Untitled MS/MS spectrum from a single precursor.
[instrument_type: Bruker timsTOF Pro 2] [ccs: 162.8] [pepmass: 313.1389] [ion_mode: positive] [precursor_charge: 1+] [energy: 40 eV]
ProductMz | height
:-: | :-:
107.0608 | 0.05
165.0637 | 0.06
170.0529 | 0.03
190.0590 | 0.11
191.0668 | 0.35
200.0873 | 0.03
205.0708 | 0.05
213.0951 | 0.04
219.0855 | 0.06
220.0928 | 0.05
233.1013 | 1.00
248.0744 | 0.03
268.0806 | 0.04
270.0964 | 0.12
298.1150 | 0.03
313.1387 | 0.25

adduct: [M+H]+
neutral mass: 312.1310
fragments: 270.0964 C11H11F3N5+, 233.1013 C9H12F3N4+, 190.0590 C7H7F3N3+
formula: C13H15F3N6
smiles: CN(C)c1cc(C(F)(F)F)nc(N(C)Cc2ncccn2)n1
